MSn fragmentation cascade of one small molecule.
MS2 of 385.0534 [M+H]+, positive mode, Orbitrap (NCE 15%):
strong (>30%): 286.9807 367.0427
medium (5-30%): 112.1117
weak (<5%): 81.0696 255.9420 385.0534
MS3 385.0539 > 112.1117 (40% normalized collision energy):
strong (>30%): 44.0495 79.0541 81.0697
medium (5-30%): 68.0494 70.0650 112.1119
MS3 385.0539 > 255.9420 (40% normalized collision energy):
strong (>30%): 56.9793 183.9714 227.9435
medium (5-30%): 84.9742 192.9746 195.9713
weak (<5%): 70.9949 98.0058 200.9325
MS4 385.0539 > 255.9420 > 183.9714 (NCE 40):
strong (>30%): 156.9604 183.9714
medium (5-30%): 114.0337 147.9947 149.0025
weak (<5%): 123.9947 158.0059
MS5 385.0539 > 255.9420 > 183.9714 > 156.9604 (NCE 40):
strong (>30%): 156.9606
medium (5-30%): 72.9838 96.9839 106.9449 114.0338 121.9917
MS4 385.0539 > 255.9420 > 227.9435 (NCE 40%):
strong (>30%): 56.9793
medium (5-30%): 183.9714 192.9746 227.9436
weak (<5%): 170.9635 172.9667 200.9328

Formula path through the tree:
C17H19Cl2N2O2S+ -(C10H5Cl2NO2S)-> C7H14N+
{"formula": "C17H18Cl2N2O2S", "smiles": "CN(CC1(O)CCCC1)C(=O)c1csc(-c2ccc(Cl)cc2Cl)n1"}
